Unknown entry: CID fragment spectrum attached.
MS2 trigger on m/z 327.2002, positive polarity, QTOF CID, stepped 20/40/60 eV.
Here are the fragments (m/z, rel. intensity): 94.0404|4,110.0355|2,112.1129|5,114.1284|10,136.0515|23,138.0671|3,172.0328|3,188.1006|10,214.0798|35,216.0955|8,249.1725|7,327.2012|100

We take [M+H]+, so the intact neutral weighs 327.2002 - 1.0073 = 326.1929 Da.
10 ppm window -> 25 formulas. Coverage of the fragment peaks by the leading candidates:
C16H24F2N4O +3.4 ppm, 100%
C10H26N6O6 +4.7 ppm, 56%
C15H26N4O4 -7.6 ppm, 49%
Assigning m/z 249.1725 as C13H21N4O+ works for C16H24F2N4O; the same peak has no subformula in C10H26N6O6.
Result: C16H24F2N4O explains the most MS/MS signal at +3.4 ppm, RDBE 6.
Proposed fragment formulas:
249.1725 C13H21N4O+, loss of C3H4F2
216.0955 C9H12F2N3O+, loss of C7H13N
214.0798 C9H10F2N3O+, loss of C7H15N
188.1006 C8H12F2N3+, loss of C8H13NO
136.0515 C6H6N3O+, loss of C10H19F2N
114.1284 C7H16N+, loss of C9H9F2N3O
112.1129 C7H14N+, loss of C9H11F2N3O
94.0404 C4H4N3+, loss of C12H21F2NO
Interpreted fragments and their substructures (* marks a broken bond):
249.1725 *C(C)Nc1c(C(=O)N2CCC(C)C2CC)cnn1*
216.0955 *C(=O)c1cnn2c1NC(C)CC2C(F)F
214.0798 *C(=O)c1cnn2c1NC(C)CC2C(F)F
188.1006 *c1cnn2c1NC(C)CC2C(F)F
The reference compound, CCC1C(C)CCN1C(=O)c1cnn2c1NC(C)CC2C(F)F, has the formula C16H24F2N4O.
